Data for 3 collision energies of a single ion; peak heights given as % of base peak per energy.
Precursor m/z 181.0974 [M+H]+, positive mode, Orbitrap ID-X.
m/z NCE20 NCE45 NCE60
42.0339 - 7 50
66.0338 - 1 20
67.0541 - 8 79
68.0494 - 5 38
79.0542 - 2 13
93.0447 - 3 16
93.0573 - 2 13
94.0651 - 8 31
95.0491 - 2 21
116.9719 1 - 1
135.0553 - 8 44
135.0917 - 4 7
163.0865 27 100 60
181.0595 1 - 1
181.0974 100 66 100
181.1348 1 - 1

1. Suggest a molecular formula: C9H12N2O2
2. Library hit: 1-METHYL-4,5,6,7-TETRAHYDRO-1H-INDAZOLE-3-CARBOXYLIC ACID
3. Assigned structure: c12c(c(C(=O)O)nn1C)CCCC2
